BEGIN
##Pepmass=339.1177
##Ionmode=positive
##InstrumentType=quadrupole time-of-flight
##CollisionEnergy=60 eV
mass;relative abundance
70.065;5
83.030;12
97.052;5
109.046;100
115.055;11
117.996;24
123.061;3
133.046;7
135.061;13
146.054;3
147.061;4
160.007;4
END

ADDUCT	[M+H]+
NEUTRAL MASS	338.1100
FRAGMENTS	160.007 C5H6NO3S+; 147.061 C10H8F+; 135.061 C9H8F+; 133.046 C9H6F+; 109.046 C7H6F+; 97.052 C5H7NO+; 70.065 C4H8N+
FORMULA	C16H19FN2O3S
RDBE	8
SMILES	Cc1noc(C)c1S(=O)(=O)N1CCCC1Cc1ccc(F)cc1
